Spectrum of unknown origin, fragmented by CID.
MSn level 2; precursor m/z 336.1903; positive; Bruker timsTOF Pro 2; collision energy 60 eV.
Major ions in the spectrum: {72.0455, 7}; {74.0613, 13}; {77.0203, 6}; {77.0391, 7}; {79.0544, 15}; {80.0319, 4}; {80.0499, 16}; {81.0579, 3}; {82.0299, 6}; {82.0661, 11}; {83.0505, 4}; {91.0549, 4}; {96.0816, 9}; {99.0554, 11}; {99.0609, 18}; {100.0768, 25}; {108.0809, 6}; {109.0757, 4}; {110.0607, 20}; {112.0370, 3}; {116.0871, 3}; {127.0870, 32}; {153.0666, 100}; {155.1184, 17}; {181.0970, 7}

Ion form [M+H]+; neutral M computed as 336.1903 - 1.0073 = 335.1830.
Formula: C15H24F3N3O2, +2.9 ppm, RDBE 4 (one of 28 candidates at 10 ppm).
Main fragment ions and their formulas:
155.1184 C8H15N2O+, loss of C7H10F3NO
153.0666 C7H9N2O2+, loss of C8H16F3N
127.0870 C6H11N2O+, loss of C9H14F3NO
100.0768 C5H10NO+, loss of C10H15F3N2O
99.0609 C6H8F+, loss of C9H17F2N3O2
Rough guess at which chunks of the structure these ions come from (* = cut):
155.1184 *N1CC(NC(=O)C2CCC2)C1
100.0768 *NC(=O)C1CCC1
The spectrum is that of 3-cyclobutaneamido-N-(1,1,1-trifluoro-3-methylpentan-2-yl)azetidine-1-carboxamide, C15H24F3N3O2, SMILES CCC(C)C(NC(=O)N1CC(NC(=O)C2CCC2)C1)C(F)(F)F.
Can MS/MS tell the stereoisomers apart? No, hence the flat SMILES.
